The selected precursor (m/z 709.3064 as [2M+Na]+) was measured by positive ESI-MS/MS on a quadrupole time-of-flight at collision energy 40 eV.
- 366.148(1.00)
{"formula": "C20H22FNO3"}
